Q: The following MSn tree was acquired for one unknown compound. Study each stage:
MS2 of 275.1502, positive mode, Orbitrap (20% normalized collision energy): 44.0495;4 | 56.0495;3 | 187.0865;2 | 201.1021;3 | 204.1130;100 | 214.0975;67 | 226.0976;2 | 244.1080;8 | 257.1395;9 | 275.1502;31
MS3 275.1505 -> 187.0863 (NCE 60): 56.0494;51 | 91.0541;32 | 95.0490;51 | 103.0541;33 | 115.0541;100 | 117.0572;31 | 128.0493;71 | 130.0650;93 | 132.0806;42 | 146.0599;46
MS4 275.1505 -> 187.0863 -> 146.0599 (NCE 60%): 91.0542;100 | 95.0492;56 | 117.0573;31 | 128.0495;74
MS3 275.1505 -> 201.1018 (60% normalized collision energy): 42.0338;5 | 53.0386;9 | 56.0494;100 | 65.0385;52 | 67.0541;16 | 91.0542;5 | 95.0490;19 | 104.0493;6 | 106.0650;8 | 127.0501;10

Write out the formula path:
C14H19N4O2+ -(C3H8N2O)-> C11H11N2O+ -(C2H3N)-> C9H8NO+
Adduct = [M+H]+
Formula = C14H18N4O2
Smiles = CNCC(=O)Nc1c(C)n(C)n(-c2ccccc2)c1=O
